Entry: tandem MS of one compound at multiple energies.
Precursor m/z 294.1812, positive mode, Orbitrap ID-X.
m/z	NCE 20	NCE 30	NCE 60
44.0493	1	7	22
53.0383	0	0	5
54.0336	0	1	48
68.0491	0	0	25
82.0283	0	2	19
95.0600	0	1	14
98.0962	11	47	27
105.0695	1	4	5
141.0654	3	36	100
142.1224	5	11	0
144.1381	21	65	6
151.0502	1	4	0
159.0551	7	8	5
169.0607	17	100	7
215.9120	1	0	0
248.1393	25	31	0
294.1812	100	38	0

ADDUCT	[M+H]+
FORMULA	C15H23N3O3
SMILES	CCOCC1CCCN(C(=O)c2nc(C)c(C)[nH]c2=O)C1
